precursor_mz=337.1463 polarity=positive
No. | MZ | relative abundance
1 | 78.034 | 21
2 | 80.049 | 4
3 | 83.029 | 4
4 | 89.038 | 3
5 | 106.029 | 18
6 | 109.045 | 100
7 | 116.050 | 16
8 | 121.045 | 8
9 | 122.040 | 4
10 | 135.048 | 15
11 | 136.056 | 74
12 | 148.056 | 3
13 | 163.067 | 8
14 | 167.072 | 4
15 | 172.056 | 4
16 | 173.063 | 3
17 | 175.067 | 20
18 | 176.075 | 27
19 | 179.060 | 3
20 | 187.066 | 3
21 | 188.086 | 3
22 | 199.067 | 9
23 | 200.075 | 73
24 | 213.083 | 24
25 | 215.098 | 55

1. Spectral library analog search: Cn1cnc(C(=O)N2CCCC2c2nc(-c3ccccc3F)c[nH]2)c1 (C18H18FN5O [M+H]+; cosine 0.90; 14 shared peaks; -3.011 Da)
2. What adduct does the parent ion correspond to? [M+H]+
3. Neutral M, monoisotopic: 336.1386
4. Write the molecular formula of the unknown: C19H17FN4O
5. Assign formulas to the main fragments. 215.098 C13H12FN2+; 213.083 C13H10FN2+; 200.075 C12H9FN2+; 176.075 C10H9FN2+; 109.045 C7H6F+
6. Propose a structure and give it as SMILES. O=C(c1ccncc1)N1CCCC1c1nc(-c2ccccc2F)c[nH]1
7. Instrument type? Bruker timsTOF Pro 2
8. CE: 60 eV
9. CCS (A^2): 182.0
